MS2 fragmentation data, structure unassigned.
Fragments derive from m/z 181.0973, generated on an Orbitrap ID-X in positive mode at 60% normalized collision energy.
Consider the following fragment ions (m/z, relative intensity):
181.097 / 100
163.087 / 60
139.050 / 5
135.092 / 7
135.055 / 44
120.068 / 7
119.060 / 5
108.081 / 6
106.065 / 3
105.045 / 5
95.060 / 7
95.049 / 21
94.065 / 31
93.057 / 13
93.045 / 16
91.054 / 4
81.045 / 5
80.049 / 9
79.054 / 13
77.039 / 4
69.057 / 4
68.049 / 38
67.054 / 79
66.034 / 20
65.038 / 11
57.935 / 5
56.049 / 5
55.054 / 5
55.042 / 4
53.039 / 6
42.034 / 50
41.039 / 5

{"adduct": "[M+H]+", "formula": "C9H12N2O2", "smiles": "Cn1nc(C(=O)O)c2c1CCCC2", "name": "1-METHYL-4,5,6,7-TETRAHYDRO-1H-INDAZOLE-3-CARBOXYLIC ACID"}
